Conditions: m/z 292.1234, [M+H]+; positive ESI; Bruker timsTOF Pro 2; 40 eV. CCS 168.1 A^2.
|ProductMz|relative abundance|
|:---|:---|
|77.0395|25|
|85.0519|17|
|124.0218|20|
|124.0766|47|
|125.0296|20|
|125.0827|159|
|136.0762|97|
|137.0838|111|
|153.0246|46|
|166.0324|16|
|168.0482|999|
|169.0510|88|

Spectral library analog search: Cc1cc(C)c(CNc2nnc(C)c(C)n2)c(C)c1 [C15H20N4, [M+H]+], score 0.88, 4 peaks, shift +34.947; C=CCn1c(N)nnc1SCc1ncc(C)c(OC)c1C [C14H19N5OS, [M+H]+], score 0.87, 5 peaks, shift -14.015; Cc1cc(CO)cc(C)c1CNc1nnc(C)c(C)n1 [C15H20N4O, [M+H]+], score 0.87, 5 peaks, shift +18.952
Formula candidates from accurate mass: C10H18FN5O2S (-1.4 ppm), C13H17N5OS (+2.6 ppm), C11H22N3O2PS (-3.1 ppm), C7H19F2N5O3S (-5.3 ppm), C7H17ClF3N7 (-8.5 ppm); 26 CHNOPSFCl formulas within 10 ppm
Anyone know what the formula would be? C13H17N5OS
State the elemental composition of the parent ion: C13H18N5OS+
Which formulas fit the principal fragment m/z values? 168.0482 C8H10NOS+, 153.0246 C5H5N4S+, 136.0762 C8H10NO+, 125.0827 C5H9N4+, 124.0766 C7H10NO+
Report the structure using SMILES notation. C=CCn1c(N)nnc1SCc1cc(OC)c(C)cn1
